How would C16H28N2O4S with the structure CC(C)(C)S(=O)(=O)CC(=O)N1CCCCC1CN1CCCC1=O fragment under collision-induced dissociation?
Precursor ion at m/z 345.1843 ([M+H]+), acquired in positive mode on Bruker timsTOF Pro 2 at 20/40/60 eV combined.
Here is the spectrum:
Ion m/z | I(rel) | assignment
79.055 | 23 | C6H7+
81.071 | 69 | C6H9+
98.061 | 98 | C5H8NO+
98.097 | 153 | C6H12N+
140.108 | 233 | C8H14NO+
154.123 | 21 | C9H16NO+
165.139 | 1000 | C10H17N2+
183.150 | 716 | C10H19N2O+
225.160 | 334 | C12H21N2O2+
345.185 | 417 | C16H29N2O4S+
Ion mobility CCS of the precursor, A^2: 175.4
